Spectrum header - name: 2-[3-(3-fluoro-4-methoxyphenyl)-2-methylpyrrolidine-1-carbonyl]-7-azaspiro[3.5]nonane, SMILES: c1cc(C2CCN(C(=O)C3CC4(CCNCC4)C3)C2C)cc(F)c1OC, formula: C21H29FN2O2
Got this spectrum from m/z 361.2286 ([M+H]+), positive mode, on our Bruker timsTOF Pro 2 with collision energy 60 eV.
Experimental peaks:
91.055:27[C7H7+] 95.086:100[C7H11+] 109.045:28[C7H6F+] 139.056:86[C8H8FO+] 146.053:25[C10H7F+] 147.061:37[C10H8F+] 151.056:25[C9H8FO+] 163.056:39[C10H8FO+] 164.063:26[C10H9FO+] 165.071:22[C10H10FO+] 178.079:42[C11H11FO+] 193.101:26
Ion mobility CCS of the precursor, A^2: 206.2
